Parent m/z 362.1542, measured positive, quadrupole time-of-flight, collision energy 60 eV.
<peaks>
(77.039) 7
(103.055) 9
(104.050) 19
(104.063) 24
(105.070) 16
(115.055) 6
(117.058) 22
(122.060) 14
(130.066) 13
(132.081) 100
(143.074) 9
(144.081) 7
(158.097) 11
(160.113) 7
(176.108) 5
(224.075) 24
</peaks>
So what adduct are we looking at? [M+H]+
So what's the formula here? C18H23N3O3S
Peak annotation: 224.075 C11H14NO2S+, 132.081 C9H10N+, 104.063 C8H8+
Double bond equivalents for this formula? 9
Which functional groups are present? amide, aniline nitrogen, sulfonamide, benzene ring
Suggested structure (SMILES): Cc1c(C(=O)NC(C)c2ccc(N3CCCS3(=O)=O)cc2)ccn1C
Compound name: N-{1-[4-(1,1-dioxo-1lambda6,2-thiazolidin-2-yl)phenyl]ethyl}-1,2-dimethyl-1H-pyrrole-3-carboxamide
